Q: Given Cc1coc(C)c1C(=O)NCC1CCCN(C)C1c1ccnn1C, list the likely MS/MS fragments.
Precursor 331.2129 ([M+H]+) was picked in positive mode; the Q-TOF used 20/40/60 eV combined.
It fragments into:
# major [over 30%]
110.0973,123.0450,331.2136
# moderate [5 to 30%]
95.0631,149.1083,180.1506,192.1505,300.1709
